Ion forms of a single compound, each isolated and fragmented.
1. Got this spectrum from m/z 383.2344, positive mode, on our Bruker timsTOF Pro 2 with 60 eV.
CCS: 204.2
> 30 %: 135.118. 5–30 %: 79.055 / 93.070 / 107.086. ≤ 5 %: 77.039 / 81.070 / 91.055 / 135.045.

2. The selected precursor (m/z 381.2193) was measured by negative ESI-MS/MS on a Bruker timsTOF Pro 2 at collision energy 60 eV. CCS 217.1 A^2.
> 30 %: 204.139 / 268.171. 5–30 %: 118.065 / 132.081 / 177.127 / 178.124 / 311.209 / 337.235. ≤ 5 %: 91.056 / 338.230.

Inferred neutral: 382.2271 from 383.2344 as [M+H]+, 382.2266 from 381.2193 as [M-H]-
- Elemental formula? C23H30N2O3
- Peak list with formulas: from the [M-H]- precursor, 204.139 C13H18NO-; 178.124 C11H16NO-; 132.081 C9H10N-; 118.065 C8H8N-; 91.056 C7H7-
- Give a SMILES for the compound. O=C(O)c1ccc(CN2CCN(C(=O)C34CC5CC(CC(C5)C3)C4)CC2)cc1
